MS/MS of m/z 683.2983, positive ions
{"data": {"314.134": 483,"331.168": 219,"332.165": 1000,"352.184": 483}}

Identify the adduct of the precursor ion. [2M+Na]+. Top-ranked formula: C16H21F3N2O2. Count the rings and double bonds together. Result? 6. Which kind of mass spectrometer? Bruker timsTOF Pro 2. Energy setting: stepped 20/40 eV. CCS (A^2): 233.7.
